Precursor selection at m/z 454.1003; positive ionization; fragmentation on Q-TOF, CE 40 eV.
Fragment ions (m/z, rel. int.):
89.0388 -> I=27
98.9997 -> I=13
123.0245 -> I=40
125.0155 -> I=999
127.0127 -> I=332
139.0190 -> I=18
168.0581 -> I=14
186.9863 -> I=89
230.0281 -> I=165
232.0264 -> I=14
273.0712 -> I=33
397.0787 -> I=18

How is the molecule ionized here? [M+H]+. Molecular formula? C20H21ClFN3O4S. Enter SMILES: CCNS(=O)(=O)c1ccc(F)c(C(=O)N2CCN(Cc3cccc(Cl)c3)C(=O)C2)c1. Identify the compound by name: 3-{4-[(3-chlorophenyl)methyl]-3-oxopiperazine-1-carbonyl}-N-ethyl-4-fluorobenzene-1-sulfonamide.
